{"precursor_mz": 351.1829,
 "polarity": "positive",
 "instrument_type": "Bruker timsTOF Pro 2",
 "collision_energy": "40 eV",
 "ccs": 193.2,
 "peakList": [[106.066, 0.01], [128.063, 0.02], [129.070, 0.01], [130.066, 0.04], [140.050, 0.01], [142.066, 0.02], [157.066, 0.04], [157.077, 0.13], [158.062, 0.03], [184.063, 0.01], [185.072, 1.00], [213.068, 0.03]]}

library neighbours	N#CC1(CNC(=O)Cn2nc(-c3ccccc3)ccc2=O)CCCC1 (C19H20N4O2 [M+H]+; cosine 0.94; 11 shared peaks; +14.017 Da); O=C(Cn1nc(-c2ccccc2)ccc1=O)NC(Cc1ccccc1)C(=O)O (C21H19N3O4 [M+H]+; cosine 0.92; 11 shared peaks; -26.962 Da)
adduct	[M+H]+
neutral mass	350.1743
candidate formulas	C10H23FN10OS (-1.4 ppm), C20H22N4O2 (+3.8 ppm), C12H23F5N4O2 (+4.3 ppm), C16H28ClFN2O3 (-4.6 ppm), C18H32Cl2O2 (-6.6 ppm); 43 CHNOPSFCl formulas within 10 ppm
formula	C20H22N4O2
precursor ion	C20H23N4O2+
fragments	185.072 C11H9N2O+; 157.077 C10H9N2+
smiles	N#CC1CCC(CNC(=O)Cn2nc(-c3ccccc3)ccc2=O)CC1
